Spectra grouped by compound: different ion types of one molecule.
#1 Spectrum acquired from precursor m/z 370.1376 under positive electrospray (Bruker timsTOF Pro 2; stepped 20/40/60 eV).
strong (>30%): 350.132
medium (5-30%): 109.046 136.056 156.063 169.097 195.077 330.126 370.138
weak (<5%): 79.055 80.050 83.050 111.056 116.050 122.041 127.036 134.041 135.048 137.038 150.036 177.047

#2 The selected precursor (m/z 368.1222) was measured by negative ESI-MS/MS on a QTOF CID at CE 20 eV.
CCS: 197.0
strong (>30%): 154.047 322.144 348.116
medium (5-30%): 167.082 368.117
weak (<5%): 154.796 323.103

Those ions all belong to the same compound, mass 369.1303 from 370.1376 as [M+H]+; 369.1295 from 368.1222 as [M-H]-.
formula: C17H18F3N3O3
fragments: from the [M+H]+ precursor, 350.132 C17H18F2N3O3+, 330.126 C17H17FN3O3+, 195.077 C9H11N2O3+, 169.097 C8H13N2O2+, 156.063 C8H8F2N+
smiles: O=C(NCC(F)(F)c1cccc(F)c1)Nc1cc(C2CCOCC2)on1
